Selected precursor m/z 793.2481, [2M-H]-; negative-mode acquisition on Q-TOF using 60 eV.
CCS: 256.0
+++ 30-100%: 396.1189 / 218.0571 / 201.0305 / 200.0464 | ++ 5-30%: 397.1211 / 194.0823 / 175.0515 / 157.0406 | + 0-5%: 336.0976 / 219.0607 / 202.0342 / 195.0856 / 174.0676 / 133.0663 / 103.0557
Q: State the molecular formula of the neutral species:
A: C20H19N3O6
Q: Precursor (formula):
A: C40H37N6O12-
Q: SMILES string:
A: c1ccc(OC)cc1C(CC(=O)O)NC(=O)Cn1c(=O)[nH]c2ccccc2c1=O
